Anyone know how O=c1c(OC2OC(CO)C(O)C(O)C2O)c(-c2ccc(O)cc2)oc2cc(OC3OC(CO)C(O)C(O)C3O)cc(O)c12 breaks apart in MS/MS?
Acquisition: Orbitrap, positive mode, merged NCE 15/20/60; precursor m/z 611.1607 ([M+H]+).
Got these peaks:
449.108,494 | 287.055,999 | 145.049,30 | 97.028,23 | 85.028,61 | 69.033,30
